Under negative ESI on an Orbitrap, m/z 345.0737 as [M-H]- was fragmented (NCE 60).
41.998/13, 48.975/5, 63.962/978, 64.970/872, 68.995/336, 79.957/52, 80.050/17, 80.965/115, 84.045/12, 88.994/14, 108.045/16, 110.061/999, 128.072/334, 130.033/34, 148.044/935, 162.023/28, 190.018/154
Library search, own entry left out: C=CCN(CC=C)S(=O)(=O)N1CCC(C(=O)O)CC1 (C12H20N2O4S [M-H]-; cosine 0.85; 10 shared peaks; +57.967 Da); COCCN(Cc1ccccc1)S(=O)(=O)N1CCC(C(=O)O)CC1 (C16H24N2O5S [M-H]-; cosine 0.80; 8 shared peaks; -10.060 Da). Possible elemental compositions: C11H17F3N2O5S (-0.1 ppm), C9H20ClFN6OS2 (-0.8 ppm), C13H21ClF2O4S (-2.1 ppm), C9H12ClFN10O2 (-2.2 ppm), C11H16Cl2N8O (-4.1 ppm); 56 CHNOPSFCl formulas within 5 ppm. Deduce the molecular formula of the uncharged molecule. C11H17F3N2O5S. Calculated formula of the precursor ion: C11H16F3N2O5S-. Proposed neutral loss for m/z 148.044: C6H6F3NO3. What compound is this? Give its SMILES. C1C(C(=O)O)CCCN1S(=O)(=O)N1CCC(O)(C(F)(F)F)C1.
